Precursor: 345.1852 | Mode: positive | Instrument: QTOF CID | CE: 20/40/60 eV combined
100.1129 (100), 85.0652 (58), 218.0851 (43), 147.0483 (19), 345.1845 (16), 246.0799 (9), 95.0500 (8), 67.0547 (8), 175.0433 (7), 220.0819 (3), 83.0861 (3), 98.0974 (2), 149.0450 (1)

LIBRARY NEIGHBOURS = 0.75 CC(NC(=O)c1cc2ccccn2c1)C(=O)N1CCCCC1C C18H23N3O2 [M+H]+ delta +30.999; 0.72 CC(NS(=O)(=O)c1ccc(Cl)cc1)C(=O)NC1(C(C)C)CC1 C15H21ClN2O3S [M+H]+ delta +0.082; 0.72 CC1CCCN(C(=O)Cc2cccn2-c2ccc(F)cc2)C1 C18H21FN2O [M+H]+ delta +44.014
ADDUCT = [M+H]+
NEUTRAL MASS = 344.1770
FORMULA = C16H28N2O4S
FRAGMENTS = 246.0799 C10H16NO4S+, 218.0851 C9H16NO3S+, 147.0483 C6H11O2S+, 100.1129 C6H14N+, 95.0500 C6H7O+
GROUPS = amide; sulfone; piperidine
SMILES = CC(NC(=O)C1(S(C)(=O)=O)CCCC1)C(=O)N1CCCCC1C
